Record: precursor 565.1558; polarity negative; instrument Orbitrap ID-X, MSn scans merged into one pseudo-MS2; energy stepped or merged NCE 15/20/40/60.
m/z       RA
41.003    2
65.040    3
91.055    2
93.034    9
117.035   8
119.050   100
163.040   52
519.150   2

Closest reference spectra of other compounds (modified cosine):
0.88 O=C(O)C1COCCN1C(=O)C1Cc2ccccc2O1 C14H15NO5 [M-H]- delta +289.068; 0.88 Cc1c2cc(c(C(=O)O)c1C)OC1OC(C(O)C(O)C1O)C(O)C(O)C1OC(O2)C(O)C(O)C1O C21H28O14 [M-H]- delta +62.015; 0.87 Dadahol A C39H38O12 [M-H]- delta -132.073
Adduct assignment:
[M+HCOO]-
Neutral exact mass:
520.1581
Neutral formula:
C25H28O12
Which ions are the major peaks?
163.040 C9H7O3-; 119.050 C8H7O-; 117.035 C8H5O-; 93.034 C6H5O-; 65.040 C5H5-
Assigned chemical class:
Hydrolyzable tannins
Annotation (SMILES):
COc1cc(C(=O)OCC2OC(Oc3ccccc3C=CC(=O)O)C(O)C(O)C2O)cc(OC)c1OC
